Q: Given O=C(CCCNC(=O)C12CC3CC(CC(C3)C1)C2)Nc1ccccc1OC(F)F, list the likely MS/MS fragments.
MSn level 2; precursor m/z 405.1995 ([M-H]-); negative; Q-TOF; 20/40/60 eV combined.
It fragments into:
low: 178.1235 [C11H16NO-],337.1920 [C21H25N2O2-] | mid: 108.0450 [C6H6NO-],218.1543 [C14H20NO-],355.2020 [C21H27N2O3-] | high: 118.0302 [C7H4NO-],246.1496 [C15H20NO2-],405.1996 [C22H27F2N2O3-]
CCS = 205.8
